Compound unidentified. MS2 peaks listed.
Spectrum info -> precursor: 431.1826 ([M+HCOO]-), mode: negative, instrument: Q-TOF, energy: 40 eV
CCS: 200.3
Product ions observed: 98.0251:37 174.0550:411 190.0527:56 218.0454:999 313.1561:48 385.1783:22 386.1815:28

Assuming [M+HCOO]-, subtracting the adduct gives 431.1826 - 44.9982 = 386.1844 Da for the neutral.
Accurate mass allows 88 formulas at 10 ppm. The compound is C21H26N2O5 (+0.6 ppm, 10 rings plus double bonds).
Reading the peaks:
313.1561 C18H21N2O3-, loss of C4H6O4
218.0454 C11H8NO4-, loss of C11H19NO3
190.0527 C10H8NO3-, loss of C12H19NO4
174.0550 C10H8NO2-, loss of C12H19NO5
98.0251 C4H4NO2-, loss of C18H23NO5
Assign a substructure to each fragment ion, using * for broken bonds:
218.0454 *OC(=O)c1cccc(N2C(=O)CCC2=O)c1
190.0527 *NC(=O)C(C)OC(=O)c1cccc(*)c1
174.0550 *c1cccc(N2C(=O)CCC2=O)c1
98.0251 *N1C(=O)CCC1=O
Spectrum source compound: CC(OC(=O)c1cccc(N2C(=O)CCC2=O)c1)C(=O)NCC1CCCCC1, C21H26N2O5.
Record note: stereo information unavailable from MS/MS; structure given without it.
